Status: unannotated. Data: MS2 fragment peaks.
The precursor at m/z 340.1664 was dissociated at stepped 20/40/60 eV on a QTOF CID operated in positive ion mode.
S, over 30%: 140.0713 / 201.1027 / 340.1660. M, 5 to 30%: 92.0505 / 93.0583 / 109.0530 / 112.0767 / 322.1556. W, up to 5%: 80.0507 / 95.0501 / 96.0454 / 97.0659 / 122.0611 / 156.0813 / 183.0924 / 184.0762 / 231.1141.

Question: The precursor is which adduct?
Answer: [M+H]+
Question: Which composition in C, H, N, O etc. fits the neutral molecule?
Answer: C19H21N3O3
Question: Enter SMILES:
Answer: O=C(CCC1CCC(=O)N1)Nc1cccc(OCc2ccccn2)c1
